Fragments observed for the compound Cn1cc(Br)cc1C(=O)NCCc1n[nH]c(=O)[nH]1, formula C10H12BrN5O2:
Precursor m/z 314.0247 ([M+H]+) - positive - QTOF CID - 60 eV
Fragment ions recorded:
**TALL, above 30% of base peak** 78.034 [C5H4N+],79.042 [C5H5N+],130.950,157.961 [C5H5BrN+],185.955 [C6H5BrNO+]
**MEDIUM, 5-30%** 95.025 [C4H3N2O+],107.036 [C4H3N4+],112.051 [C4H6N3O+],187.959
Collision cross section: 165.7
